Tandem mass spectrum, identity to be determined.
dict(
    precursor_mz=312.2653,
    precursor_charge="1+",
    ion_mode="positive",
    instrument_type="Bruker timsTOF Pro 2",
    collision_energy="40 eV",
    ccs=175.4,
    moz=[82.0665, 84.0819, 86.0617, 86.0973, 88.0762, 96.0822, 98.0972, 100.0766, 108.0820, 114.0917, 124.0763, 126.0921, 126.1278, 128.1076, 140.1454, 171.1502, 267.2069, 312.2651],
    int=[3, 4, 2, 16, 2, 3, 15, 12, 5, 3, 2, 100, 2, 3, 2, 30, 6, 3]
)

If [M+H]+ is correct, the neutral compound is 312.2653 - 1.0073 = 311.2580 Da.
Got 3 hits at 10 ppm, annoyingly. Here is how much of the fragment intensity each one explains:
C17H33N3O2 +2.4 ppm, 100%
C10H30FN9O +7.4 ppm, 14%
C12H31F2N7 -9.2 ppm, 9%
m/z 140.1454 is explained by C17H33N3O2 as C9H18N+; no subformula of C10H30FN9O matches it.
Note: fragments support C17H33N3O2 best. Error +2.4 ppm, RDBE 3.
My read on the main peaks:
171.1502 C9H19N2O+, loss of C8H15NO
126.0921 C7H12NO+, loss of C10H22N2O
100.0766 C5H10NO+, loss of C12H24N2O; methylene-morpholinium
98.0972 C6H12N+, loss of C11H22N2O2
86.0973 C5H12N+, loss of C12H22N2O2
Best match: CC(C(=O)N(C)C1CCCCC1)N1CCOC(CN(C)C)C1 [C17H33N3O2]
